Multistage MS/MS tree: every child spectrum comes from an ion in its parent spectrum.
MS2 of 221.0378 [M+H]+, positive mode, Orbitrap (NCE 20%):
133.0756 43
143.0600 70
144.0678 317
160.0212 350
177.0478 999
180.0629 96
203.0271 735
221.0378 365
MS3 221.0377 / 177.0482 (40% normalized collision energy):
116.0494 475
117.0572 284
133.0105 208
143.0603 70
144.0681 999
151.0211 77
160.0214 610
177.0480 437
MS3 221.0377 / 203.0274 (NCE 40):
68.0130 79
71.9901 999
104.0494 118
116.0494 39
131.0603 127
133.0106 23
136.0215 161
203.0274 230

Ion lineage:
C10H9N2O2S+, minus CO2 gives C9H9N2S+
C10H9N2O2S+, minus H2O gives C10H7N2OS+
Question: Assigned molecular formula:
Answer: C10H8N2O2S
Question: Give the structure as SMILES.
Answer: Nc1c(-c2ccccc2)nsc1C(=O)O
